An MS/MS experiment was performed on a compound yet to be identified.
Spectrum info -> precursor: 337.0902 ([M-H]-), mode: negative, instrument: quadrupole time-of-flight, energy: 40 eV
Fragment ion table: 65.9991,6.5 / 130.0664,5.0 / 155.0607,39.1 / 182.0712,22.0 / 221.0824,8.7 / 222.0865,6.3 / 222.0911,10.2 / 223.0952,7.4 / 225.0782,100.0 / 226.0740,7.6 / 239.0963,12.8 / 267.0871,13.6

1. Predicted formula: C15H13F3N4O2
2. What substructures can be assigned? alcohol, benzene ring, pyrazole, pyrimidine, trifluoromethyl
3. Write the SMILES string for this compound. Cc1ccccc1-n1ncc2c(=O)n(CC(O)C(F)(F)F)cnc21
